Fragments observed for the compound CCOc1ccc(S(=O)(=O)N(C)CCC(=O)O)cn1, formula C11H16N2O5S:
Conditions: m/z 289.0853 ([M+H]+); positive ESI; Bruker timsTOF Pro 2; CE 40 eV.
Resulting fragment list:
157.9916 100
94.0295 85
95.0368 38
201.0332 17
110.0243 14
96.0443 9
112.0400 7
77.0386 6
78.0346 6
66.0342 5
124.0071 4
84.0445 4
159.9865 4
102.0550 4
122.0604 3
107.0373 3
CCS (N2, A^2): 160.8
